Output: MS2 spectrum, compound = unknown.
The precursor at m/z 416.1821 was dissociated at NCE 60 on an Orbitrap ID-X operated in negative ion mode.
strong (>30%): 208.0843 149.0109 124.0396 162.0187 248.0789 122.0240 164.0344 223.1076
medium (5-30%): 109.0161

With [M-H]- as the ion type, we get M = 416.1821 + 1.0073 = 417.1894.
Of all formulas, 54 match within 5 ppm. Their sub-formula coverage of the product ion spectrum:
C16H28ClN7O4 +0.6 ppm, 100%
C15H28N7O5P +1.0 ppm, 100%
C21H27N3O6 -1.5 ppm, 100%
C14H24FN9O5 +2.2 ppm, 100%
C14H27N9O4S -3.1 ppm, 100%
Tie-break: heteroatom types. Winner C21H27N3O6 (-1.5 ppm, RDBE 10); runner-up C16H28ClN7O4 needs more element kinds.
Proposed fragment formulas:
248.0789 C12H12N2O4-, loss of C9H14NO2
223.1076 C11H15N2O3-, loss of C10H11NO3
164.0344 C8H6NO3-, loss of C13H20N2O3
162.0187 C8H4NO3-, loss of C13H22N2O3
124.0396 C6H6NO2-, loss of C15H20N2O4
122.0240 C6H4NO2-, loss of C15H22N2O4
Structural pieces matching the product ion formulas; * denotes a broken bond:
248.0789 *Oc1cn(CC(*)=O)c(CN2CCOCC2)cc1=O
223.1076 *n1cc(OC)c(=O)cc1CN1CCOCC1
124.0396 *c1cc(=O)c(OC)cn1*
122.0240 *c1cc(=O)c(OC)cn1*
With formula C21H27N3O6, the structure that explains the spectrum is COc1ccc(NC(=O)Cn2cc(OC)c(=O)cc2CN2CCOCC2)cc1OC.
